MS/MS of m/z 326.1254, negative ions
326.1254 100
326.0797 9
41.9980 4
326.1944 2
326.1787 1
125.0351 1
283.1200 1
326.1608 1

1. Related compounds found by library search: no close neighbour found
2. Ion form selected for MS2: [M-H]-
3. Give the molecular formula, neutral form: C16H17N5O3
4. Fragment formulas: 41.9980 CNO-
5. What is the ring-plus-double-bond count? 11
6. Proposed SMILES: C1(=O)NC2(CCN(C(=O)c3ccc4c(c3)ncn4C)C2)C(=O)N1C
7. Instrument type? Orbitrap ID-X
8. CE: NCE 20%
